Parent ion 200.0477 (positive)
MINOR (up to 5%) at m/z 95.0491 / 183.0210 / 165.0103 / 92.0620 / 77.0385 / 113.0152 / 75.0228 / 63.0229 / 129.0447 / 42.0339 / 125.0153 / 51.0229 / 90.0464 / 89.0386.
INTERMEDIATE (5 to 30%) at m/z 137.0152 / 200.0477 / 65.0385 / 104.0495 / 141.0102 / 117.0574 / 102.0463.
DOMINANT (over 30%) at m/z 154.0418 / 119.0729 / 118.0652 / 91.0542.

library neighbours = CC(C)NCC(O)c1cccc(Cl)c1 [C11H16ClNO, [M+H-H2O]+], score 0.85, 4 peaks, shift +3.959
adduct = [M+H]+
formula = C9H10ClNO2
diagnostic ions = 91.0542 = benzyl/tropylium, 77.0385 = phenyl
class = Carboxylic acids and derivatives / Amino acids, peptides, and analogues
smiles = NC(Cc1ccc(Cl)cc1)C(=O)O
name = Fenclonine
instrument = Orbitrap ID-X, MSn scans merged into one pseudo-MS2
collision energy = NCE 15/20/40/60 merged
